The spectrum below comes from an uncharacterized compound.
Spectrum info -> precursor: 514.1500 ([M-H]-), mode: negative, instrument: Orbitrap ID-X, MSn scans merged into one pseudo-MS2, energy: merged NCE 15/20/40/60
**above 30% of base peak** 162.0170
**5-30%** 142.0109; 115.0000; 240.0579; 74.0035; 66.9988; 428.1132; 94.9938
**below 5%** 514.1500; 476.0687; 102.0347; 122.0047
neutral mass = 515.1587
formula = C27H25ClF3N3O2
rdbe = 15
smiles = CC(NC(=O)C(C)(C)Oc1ccc(C(F)(F)F)cn1)C(Cc1ccc(Cl)cc1)c1cccc(C#N)c1
